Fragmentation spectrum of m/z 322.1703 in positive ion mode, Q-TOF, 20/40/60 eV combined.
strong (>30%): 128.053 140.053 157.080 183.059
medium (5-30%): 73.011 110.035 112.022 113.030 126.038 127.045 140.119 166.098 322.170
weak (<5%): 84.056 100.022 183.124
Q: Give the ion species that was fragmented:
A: [M+H]+
Q: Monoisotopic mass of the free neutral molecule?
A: 321.1623
Q: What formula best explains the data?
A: C15H23N5OS
Q: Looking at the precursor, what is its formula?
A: C15H24N5OS+
Q: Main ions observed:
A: 183.059 C8H11N2OS+, 157.080 C7H13N2S+, 140.119 C7H14N3+, 140.053 C7H10NS+, 128.053 C6H10NS+
Q: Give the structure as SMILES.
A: c1(C)csc(C(C)CNC(=O)Nc2cnn(CC(C)C)c2)n1
Q: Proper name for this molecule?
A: 1-[2-(4-methyl-1,3-thiazol-2-yl)propyl]-3-[1-(2-methylpropyl)-1H-pyrazol-4-yl]urea
